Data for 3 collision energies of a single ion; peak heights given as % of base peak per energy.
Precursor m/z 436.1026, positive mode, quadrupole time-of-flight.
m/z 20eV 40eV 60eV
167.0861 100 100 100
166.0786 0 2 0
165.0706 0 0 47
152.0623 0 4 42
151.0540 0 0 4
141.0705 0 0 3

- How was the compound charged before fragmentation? [M+H]+
- Fragment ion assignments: 167.0861 C13H11+, 165.0706 C13H9+
- Elemental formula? C23H22BrN3O
- Which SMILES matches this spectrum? O=C(c1cncc(Br)c1)N1CCN(C(c2ccccc2)c2ccccc2)CC1
